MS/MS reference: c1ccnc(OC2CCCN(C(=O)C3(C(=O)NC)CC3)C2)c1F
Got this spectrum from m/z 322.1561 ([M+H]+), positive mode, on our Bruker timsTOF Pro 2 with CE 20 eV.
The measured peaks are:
M/Z | Relative intensity | assignment
209.1291 | 1.00 | 
155.0821 | 0.28 | 
178.0867 | 0.19 | C10H12NO2+
126.0556 | 0.17 | 
84.0807 | 0.14 | C5H10N+
322.1557 | 0.03 | C16H21FN3O3+
